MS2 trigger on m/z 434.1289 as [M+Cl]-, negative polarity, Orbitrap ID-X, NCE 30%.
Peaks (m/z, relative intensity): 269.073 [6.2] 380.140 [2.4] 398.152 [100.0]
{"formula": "C21H22FN3O4", "neutral_losses": "ClH (hydrogen chloride) to 398.152", "smiles": "NC(=O)C1(CNC(=O)c2cccc(NC(=O)c3ccc(F)cc3)c2)CCOCC1"}
